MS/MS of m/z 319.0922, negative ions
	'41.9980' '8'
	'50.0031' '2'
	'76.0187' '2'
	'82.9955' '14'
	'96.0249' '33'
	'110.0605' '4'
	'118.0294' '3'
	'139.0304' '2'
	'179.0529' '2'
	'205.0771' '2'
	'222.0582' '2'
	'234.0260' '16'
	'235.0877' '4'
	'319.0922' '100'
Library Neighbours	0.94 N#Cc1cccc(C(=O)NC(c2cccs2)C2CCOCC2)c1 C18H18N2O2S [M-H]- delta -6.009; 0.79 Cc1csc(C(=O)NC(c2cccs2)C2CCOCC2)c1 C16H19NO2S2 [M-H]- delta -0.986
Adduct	[M-H]-
Candidate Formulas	C16H17FN2O2S (0.0 ppm), C24H13F (-2.0 ppm), C11H18ClFN6S (+2.7 ppm); 33 CHNOPSFCl formulas within 5 ppm
Formula	C16H17FN2O2S
Diagnostic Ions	41.9980 = cyanate
Smiles	O=C(NC(c1cccs1)C1CCOCC1)c1cncc(F)c1
Instrument	Orbitrap ID-X
Collision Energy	merged NCE 20/45/60
